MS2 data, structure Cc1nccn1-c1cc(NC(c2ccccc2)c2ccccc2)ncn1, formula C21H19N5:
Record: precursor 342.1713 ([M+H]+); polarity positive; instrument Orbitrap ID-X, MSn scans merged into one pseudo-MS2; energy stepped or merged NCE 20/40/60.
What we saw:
67.0289 2
82.0523 3
83.0601 7
115.0541 3
128.0619 2
139.0541 2
150.0463 3
152.0619 22
159.0663 14
162.0463 2
163.0541 7
164.0619 6
165.0698 34
166.0776 5
167.0854 63
174.0773 3
175.0852 11
176.0929 5
342.1708 100
